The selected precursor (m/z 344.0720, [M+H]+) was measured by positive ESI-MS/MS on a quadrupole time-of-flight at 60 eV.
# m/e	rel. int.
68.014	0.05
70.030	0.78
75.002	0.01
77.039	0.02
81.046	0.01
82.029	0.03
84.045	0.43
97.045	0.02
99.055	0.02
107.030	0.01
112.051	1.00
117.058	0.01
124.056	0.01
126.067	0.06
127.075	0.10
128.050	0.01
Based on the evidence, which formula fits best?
C13H14FN3O5S
Elucidated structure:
COc1cc(NS(=O)(=O)c2cc(C)cc(C(=O)O)c2F)nn1C
